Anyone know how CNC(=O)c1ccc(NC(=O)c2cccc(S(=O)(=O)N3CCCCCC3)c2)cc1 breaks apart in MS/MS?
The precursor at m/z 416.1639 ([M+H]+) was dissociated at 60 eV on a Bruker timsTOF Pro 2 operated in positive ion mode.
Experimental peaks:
<peaks>
peak 266.0838 I=7 = C13H16NO3S+
peak 227.0811 I=7
peak 198.0549 I=17
peak 190.1231 I=31
peak 189.1145 I=3
peak 188.1057 I=3
peak 170.0613 I=4
peak 168.9964 I=37 = C7H5O3S+
peak 162.1288 I=6
peak 141.0012 I=3 = C6H5O2S+
peak 121.0291 I=55
peak 120.0210 I=11
peak 105.0344 I=100 = C7H5O+
peak 104.0264 I=7
peak 98.0972 I=17 = C6H12N+
peak 96.0815 I=4 = C6H10N+
peak 93.0340 I=14
peak 77.0390 I=18 = C6H5+
peak 70.0655 I=8 = C4H8N+
peak 65.0391 I=2 = C5H5+
</peaks>
